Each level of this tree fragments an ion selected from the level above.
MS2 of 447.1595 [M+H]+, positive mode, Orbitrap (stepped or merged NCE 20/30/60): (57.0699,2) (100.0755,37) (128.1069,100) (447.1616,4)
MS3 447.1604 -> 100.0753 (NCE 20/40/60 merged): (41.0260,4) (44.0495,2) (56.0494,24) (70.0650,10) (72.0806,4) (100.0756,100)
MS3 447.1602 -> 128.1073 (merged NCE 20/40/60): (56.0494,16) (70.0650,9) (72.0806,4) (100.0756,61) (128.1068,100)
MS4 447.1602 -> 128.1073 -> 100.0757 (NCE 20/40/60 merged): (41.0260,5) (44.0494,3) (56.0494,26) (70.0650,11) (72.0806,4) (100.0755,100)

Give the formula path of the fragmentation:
C22H25ClFN4O3+ -(C17H15ClFN3O2)-> C5H10NO+
C22H25ClFN4O3+ -(C15H11ClFN3O2)-> C7H14NO+ -(C2H4)-> C5H10NO+
Formula: C22H24ClFN4O3
Smiles: COc1cc2ncnc(Nc3ccc(F)c(Cl)c3)c2cc1OCCCN1CCOCC1
Name: Gefitinib
